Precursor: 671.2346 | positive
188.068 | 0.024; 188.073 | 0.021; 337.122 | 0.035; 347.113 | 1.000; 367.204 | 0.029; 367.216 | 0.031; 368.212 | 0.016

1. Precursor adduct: [2M+Na]+
2. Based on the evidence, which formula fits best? C17H16N4O3
3. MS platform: Bruker timsTOF Pro 2
4. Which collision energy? stepped 20/40/60 eV
5. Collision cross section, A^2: 258.7
